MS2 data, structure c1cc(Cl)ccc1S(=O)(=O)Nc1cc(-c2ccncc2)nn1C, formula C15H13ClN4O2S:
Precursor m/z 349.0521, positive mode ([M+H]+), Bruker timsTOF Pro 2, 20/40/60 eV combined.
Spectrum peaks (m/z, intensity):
{"peaks": [[173.0830, 1.00, "C9H9N4+"], [174.0902, 0.60], [349.0526, 0.35, "C15H14ClN4O2S+"], [146.0723, 0.13], [79.0420, 0.07, "C5H5N+"], [133.0642, 0.04], [131.0610, 0.03]]}
